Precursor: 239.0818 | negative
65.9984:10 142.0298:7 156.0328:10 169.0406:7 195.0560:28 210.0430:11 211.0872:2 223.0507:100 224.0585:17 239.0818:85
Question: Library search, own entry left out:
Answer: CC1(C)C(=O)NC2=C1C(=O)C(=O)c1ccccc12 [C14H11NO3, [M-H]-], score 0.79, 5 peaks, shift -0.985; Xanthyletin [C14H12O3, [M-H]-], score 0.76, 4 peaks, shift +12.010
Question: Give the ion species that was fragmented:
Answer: [M-H]-
Question: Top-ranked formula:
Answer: C14H12N2O2
Question: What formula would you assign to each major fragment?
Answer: 224.0585 C13H8N2O2-, 223.0507 C13H7N2O2-, 210.0430 C12H6N2O2-, 195.0560 C12H7N2O-, 169.0406 C10H5N2O-
Question: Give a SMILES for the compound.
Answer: CC(C)c1nc2c([nH]1)C(=O)C(=O)c1ccccc1-2
Question: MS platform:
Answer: Orbitrap ID-X, MSn scans merged into one pseudo-MS2
Question: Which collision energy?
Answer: NCE 20/40/45/60 merged
